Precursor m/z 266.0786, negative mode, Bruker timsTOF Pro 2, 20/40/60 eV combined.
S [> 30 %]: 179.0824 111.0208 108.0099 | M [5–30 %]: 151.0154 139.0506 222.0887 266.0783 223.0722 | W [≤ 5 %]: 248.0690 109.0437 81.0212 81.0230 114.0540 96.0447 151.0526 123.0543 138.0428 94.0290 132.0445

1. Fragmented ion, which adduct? [M-H]-
2. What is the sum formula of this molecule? C11H13N3O5
3. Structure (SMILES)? O=C(O)CN(C(=O)Cn1ccc(=O)[nH]c1=O)C1CC1
